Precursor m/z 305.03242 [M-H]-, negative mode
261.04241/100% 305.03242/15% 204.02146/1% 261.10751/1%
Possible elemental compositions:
C8H3F5N8 (-1.3 ppm), C15H6N4O4 (+2.6 ppm), C13H11N2O5P (-2.8 ppm), C14H11ClN2O4 (-3.4 ppm), C7H10F4N4O3S (-4.2 ppm); 38 CHNOPSFCl formulas within 5 ppm
Which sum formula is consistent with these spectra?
C14H11ClN2O4
Parent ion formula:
C14H10ClN2O4-
For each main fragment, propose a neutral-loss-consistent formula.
261.04241 C13H10ClN2O2-
Compound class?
Amino acids, peptides, and analogues
Resolved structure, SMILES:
c1cc(Cl)cc(-c2cnc(C(=O)NCC(=O)O)c(O)c2)c1
Name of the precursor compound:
Vadadustat
Instrument:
Orbitrap ID-X
CE:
15% (normalized)
